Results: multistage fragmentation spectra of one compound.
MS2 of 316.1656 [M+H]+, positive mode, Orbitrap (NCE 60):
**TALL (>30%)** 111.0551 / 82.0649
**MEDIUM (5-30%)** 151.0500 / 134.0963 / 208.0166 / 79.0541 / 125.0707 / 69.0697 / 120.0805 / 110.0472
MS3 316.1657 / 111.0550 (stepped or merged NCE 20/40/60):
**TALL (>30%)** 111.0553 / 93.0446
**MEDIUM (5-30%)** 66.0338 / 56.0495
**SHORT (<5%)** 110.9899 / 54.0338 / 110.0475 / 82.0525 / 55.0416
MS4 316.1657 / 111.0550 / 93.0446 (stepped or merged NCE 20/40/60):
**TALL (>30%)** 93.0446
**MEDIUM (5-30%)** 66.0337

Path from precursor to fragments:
C17H22N3O3+, minus C12H15NO2 gives C5H7N2O+, minus H2O gives C5H5N2+
Formula: C17H21N3O3
Name: EiM08-38832
Smiles: COc1ncccc1NC(=O)CC1(n2cccc2)CCOCC1
